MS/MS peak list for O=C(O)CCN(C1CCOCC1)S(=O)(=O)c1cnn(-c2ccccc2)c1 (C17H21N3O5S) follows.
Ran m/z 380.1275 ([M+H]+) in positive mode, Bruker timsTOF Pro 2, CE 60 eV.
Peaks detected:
m/z: 77.0393,85.0652,89.0388,91.0547,104.0504,115.0548,116.0501,117.0574,118.0648,143.0610,144.0686,145.0767,159.0559,207.0228,225.0335
Intensity: 19,6,14,3,82,100,3,5,2,22,44,15,4,25,11
ann: C6H5+,C5H9O+,-,-,C7H6N+,-,C8H6N+,C8H7N+,C8H8N+,C9H7N2+,C9H8N2+,C9H9N2+,-,-,-
